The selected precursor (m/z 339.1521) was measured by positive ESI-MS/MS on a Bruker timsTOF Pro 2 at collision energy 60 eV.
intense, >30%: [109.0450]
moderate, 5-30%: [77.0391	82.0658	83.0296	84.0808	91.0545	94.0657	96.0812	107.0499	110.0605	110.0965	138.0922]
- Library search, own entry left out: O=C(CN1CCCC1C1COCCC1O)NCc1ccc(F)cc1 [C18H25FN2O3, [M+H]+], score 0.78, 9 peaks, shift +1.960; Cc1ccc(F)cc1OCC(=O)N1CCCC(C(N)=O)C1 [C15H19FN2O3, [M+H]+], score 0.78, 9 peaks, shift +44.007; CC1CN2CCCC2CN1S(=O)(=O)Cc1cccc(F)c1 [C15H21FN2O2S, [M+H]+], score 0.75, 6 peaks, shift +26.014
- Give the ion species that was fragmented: [M+H]+
- Monoisotopic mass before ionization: 338.1442
- Which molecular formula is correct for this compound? C17H20F2N2O3
- What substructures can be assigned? amide, lactam, benzene ring
- Putative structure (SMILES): O=C(Cc1ccccc1OC(F)F)NC1CCC(=O)NC12CCC2
